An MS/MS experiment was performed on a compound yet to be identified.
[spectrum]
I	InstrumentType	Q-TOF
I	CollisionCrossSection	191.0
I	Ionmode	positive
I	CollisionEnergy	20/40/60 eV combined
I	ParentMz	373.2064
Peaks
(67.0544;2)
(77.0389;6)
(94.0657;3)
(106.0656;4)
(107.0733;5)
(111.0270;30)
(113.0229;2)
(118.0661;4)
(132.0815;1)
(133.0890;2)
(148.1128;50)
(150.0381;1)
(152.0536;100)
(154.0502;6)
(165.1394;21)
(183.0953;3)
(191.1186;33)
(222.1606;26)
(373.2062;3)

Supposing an [M+H]+ ion, M works out to 373.2064 - 1.0073 = 372.1991 Da.
Got 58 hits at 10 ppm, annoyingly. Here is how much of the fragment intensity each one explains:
C17H29FN4O2S -1.1 ppm, 100%
C20H28N4OS +2.0 ppm, 98%
C12H24N10O4 +2.5 ppm, 100%
Although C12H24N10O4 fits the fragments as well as C20H28N4OS does, the formula is C20H28N4OS (+2.0 ppm, RDBE 9).
Identify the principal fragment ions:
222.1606 C12H20N3O+, loss of C8H9NS
191.1186 C11H15N2O+, loss of C9H14N2S
152.0536 C8H10NS+, loss of C12H19N3O
148.1128 C10H14N+, loss of C10H15N3OS
111.0270 C6H7S+, loss of C14H22N4O
The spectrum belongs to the C20H28N4OS compound Cc1nc2c(s1)C(N(C)C(=O)NC(c1ncccc1C)C(C)C)CCC2.
